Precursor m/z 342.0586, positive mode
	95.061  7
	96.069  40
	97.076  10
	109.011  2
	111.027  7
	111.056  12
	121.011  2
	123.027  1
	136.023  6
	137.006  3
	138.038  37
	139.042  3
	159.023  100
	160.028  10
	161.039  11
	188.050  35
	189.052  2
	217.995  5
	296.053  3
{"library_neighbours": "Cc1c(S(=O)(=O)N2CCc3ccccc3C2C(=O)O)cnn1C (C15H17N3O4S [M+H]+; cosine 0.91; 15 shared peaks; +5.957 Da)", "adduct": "[M+H]+", "neutral_mass": "341.0504", "candidate_formulas": "C14H11N7S2 (-1.2 ppm), C13H15N3O4S2 (+2.7 ppm), C8H19ClF2N3O3PS (-8.2 ppm); 107 CHNOPSFCl formulas within 10 ppm", "formula": "C13H15N3O4S2", "groups": "carboxylic acid; sulfonamide; thiophene; pyrazole", "smiles": "Cc1c(S(=O)(=O)N2CCc3sccc3C2C(=O)O)cnn1C", "instrument": "Bruker timsTOF Pro 2", "collision_energy": "40 eV", "ccs": "175.4"}
